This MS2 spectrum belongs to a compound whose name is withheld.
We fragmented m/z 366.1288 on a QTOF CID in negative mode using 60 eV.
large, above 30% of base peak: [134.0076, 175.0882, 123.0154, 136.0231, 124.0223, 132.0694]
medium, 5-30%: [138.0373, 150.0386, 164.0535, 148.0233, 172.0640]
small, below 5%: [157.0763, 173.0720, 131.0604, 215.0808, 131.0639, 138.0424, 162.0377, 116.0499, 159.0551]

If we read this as [M-H]-, the neutral should be 366.1288 + 1.0073 = 367.1361 Da.
Accurate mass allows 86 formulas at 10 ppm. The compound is C20H21N3O2S (+1.7 ppm, 12 rings plus double bonds).
Product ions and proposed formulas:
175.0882 C10H11N2O-, loss of C10H9NOS
138.0373 C7H8NS-, loss of C13H12N2O2
136.0231 C7H6NS-, loss of C13H14N2O2
134.0076 C7H4NS-, loss of C13H16N2O2
132.0694 C8H8N2-, loss of C12H12NO2S
124.0223 C6H6NS-, loss of C14H14N2O2
123.0154 C6H5NS-, loss of C14H15N2O2
Each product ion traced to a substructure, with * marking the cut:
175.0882 *Nc1ccc2c(c1)CCN2C(C)=O
132.0694 *Nc1ccc2c(c1)CCN2*
Structure: CC(=O)N1CCc2cc(NC(=O)CN3CCSc4ccccc43)ccc21 (C20H21N3O2S).
A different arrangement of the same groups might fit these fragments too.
